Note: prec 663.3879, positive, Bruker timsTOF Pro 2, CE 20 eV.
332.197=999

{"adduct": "[2M+H]+", "formula": "C18H25N3O3", "smiles": "CC(C)(C)OC(=O)c1ccc(CNc2nnc(C(C)(C)C)o2)cc1", "name": "tert-butyl 4-{[(5-tert-butyl-1,3,4-oxadiazol-2-yl)amino]methyl}benzoate"}
